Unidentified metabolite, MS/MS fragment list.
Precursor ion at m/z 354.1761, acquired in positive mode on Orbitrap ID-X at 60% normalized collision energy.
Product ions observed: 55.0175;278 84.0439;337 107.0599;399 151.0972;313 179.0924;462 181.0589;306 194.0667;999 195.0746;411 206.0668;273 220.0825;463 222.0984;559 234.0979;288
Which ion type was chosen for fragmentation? [M+H]+. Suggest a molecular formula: C15H23N5O5. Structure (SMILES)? C=CCOCC(O)Cn1c(NCC(C)O)nc2c1c(=O)[nH]c(=O)n2C.
